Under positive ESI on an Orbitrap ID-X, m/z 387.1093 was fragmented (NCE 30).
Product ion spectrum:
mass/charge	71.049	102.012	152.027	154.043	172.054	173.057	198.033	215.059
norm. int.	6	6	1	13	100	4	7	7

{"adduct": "[M+H]+", "formula": "C16H17F3N4O2S", "smiles": "CC(NC(=O)Nc1nnc(C2CCCO2)s1)c1cccc(C(F)(F)F)c1"}
